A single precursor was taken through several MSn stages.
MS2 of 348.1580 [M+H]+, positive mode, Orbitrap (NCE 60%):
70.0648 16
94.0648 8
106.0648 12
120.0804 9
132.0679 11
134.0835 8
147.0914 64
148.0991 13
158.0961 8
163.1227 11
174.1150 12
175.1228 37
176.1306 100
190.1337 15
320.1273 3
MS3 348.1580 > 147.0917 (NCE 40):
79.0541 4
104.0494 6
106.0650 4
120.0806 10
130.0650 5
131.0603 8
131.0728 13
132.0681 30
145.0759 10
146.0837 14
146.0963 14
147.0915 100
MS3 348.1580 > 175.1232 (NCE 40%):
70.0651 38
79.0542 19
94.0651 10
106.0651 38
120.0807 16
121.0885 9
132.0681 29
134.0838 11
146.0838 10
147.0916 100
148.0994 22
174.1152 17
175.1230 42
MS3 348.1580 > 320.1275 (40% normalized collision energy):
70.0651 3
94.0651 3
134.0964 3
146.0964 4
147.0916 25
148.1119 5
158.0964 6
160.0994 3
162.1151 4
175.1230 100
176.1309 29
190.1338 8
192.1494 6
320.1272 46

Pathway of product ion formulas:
C17H23ClN5O+ -(C8H12ClN3O)-> C9H11N2+
C17H23ClN5O+ -(C6H8ClN3O)-> C11H15N2+
C17H23ClN5O+ -(C2H4)-> C15H19ClN5O+
1. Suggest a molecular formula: C17H22ClN5O
2. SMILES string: CCOc1nc(NCc2cc(C)nc(N3CCCC3)c2)ncc1Cl
